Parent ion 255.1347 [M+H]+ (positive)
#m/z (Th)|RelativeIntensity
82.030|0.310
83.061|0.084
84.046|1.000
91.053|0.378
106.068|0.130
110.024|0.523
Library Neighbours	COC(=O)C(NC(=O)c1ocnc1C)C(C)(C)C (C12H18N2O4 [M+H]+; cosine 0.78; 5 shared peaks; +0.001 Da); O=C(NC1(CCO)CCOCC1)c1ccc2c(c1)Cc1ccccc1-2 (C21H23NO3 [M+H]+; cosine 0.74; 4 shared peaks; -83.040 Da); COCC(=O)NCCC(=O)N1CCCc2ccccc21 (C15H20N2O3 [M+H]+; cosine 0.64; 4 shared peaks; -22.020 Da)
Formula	C12H18N2O4
Smiles	CCC(CC)(CNC(=O)c1ocnc1C)C(=O)O
Name	2-ethyl-2-{[(4-methyl-1,3-oxazol-5-yl)formamido]methyl}butanoic acid
Instrument	Bruker timsTOF Pro 2
Collision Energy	60 eV
